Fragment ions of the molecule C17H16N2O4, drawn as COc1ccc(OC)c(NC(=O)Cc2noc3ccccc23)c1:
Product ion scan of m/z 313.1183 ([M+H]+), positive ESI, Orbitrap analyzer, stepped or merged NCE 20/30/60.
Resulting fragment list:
# 5–30 %
95.0487 [C6H7O+]	104.0491 [C7H6N+]	180.0656 [C9H10NO3+]	313.1175 [C17H17N2O4+]
# > 30 %
139.0624 [C7H9NO2+]	150.0547 [C8H8NO2+]	154.0861 [C8H12NO2+]	295.1079 [C17H15N2O3+]
